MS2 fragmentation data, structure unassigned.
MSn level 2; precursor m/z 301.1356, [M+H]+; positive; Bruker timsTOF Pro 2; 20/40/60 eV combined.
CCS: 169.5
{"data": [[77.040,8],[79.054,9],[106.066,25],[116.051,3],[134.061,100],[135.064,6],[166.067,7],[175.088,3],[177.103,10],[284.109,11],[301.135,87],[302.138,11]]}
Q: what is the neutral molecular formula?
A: C17H17FN2O2
Q: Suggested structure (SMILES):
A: NC(=O)c1cccc(CN2CCOc3cccc(F)c3C2)c1
